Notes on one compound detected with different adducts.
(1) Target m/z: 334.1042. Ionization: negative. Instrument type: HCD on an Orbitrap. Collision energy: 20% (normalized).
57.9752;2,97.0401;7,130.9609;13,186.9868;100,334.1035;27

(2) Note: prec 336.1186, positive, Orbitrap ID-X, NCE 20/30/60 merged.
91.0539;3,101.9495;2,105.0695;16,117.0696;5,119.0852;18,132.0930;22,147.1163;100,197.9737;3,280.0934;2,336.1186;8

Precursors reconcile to 335.1115 from 334.1042 as [M-H]-, 335.1113 from 336.1186 as [M+H]+.
- Identify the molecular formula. C16H21N3OS2
- Annotate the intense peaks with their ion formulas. from the [M+H]+ precursor, 147.1163 C11H15+; 132.0930 C10H12+; 119.0852 C9H11+; 117.0696 C9H9+; 91.0539 C7H7+
- What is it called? N-{5-[(4-tert-butylbenzyl)sulfanyl]-1,3,4-thiadiazol-2-yl}propanamide
- SMILES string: CCC(=O)Nc1nnc(SCc2ccc(C(C)(C)C)cc2)s1
